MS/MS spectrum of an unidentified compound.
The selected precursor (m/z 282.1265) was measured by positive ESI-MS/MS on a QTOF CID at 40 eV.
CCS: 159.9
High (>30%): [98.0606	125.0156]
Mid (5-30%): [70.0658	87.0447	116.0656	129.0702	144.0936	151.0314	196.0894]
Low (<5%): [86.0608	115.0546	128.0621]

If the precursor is [M+H]+, then M = 282.1265 - 1.0073 = 281.1192 Da.
24 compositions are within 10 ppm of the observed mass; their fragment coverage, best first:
C15H20ClNO2 +3.4 ppm, 89%
C14H20NO3P +4.1 ppm, 89%
C7H17FN7O2P +9.6 ppm, 85%
C13H19N3O2S -2.0 ppm, 38%
C15H20ClNO2 and C14H20NO3P tie on the fragments. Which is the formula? C15H20ClNO2 (+3.4 ppm, RDBE 6).
Taking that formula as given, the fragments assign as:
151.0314 C9H8Cl+, loss of C6H13NO2
125.0156 C7H6Cl+, loss of C8H15NO2; chlorobenzyl
98.0606 C5H8NO+, loss of C10H13ClO
87.0447 C4H7O2+, loss of C11H14ClN
70.0658 C4H8N+, loss of C11H13ClO2; pyrrolinium (proline/pyrrolidine immonium)
Portions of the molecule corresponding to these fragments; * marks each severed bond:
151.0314 *CC(*)Cc1ccccc1Cl
125.0156 *Cc1ccccc1Cl
87.0447 *CCCC(=O)O
70.0658 *C1CCCN1*
Note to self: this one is O=C(O)CCCN1CCCC1Cc1ccccc1Cl, C15H20ClNO2.
